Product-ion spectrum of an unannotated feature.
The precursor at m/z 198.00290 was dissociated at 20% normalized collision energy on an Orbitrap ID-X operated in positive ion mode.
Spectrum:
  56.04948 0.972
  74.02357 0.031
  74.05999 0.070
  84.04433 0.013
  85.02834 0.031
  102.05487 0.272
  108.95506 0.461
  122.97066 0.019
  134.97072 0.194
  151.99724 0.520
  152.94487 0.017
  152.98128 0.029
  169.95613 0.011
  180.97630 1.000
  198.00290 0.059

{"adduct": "[M+H]+", "precursor_ion": "C5H12NO2Se+", "neutral_losses": "H3N (ammonia) to 180.97630; CH2O2 (formic acid (or H2O + CO)) to 151.99724", "formula": "C5H11NO2Se", "rdbe": "1", "class": "Carboxylic acids and derivatives / Amino acids, peptides, and analogues", "smiles": "C[Se]CCC(N)C(=O)O", "name": "L-selenomethionine", "reported_from": "Homo sapiens, Allium sativum"}
